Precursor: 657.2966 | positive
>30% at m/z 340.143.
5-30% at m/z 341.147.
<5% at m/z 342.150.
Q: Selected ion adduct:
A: [2M+Na]+
Q: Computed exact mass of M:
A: 317.1540
Q: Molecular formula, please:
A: C17H20FN3O2
Q: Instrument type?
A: Bruker timsTOF Pro 2
Q: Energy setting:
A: 20 eV
Q: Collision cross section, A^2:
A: 250.1
